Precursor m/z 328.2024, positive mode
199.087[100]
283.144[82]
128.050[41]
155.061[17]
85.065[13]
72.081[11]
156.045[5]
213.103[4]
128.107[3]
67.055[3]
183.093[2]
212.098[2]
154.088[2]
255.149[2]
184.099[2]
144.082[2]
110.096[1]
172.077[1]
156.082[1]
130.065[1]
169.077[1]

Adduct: [M+H]+
Candidate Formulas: C19H25N3O2 (+1.4 ppm), C14H28F3N3S (-1.5 ppm), C15H21N9 (+9.6 ppm); 27 CHNOPSFCl formulas within 10 ppm
Formula: C19H25N3O2
Smiles: CN(C)CCN(CC1CCCO1)C(=O)c1nccc2ccccc12
Instrument: Bruker timsTOF Pro 2
Collision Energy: 40 eV
Ccs: 179.2
